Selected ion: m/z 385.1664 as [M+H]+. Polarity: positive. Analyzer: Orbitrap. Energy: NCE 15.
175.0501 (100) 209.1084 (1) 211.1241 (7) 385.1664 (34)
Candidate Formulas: C23H20N4O2 (+1.3 ppm), C20H21FN4O3 (-1.7 ppm), C15H21F5N4O2 (+1.7 ppm), C15H30ClFN4S2 (+1.8 ppm); 49 CHNOPSFCl formulas within 5 ppm
Formula: C20H21FN4O3
Fragments: 211.1241 C11H16FN2O+, 175.0501 C9H7N2O2+
Rdbe: 12
Smiles: COc1cc(F)ccc1N1CCN(C(=O)c2ccc3[nH]c(=O)n(C)c3c2)CC1
